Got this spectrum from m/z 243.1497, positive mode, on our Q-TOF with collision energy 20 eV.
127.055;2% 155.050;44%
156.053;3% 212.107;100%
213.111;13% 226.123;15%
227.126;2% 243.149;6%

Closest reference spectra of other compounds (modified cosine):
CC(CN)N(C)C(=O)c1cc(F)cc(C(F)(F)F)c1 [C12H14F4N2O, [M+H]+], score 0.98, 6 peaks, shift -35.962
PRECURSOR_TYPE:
[M+H]+
Neutral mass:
242.1419
Formula:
C15H18N2O
Which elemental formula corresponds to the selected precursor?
C15H19N2O+
Neutral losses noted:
H3N (ammonia) to 226.123, CH5N (methylamine) to 212.107
Q: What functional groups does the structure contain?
amide, primary amine, benzene ring
Structure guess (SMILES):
CC(CN)N(C)C(=O)c1ccc2ccccc2c1
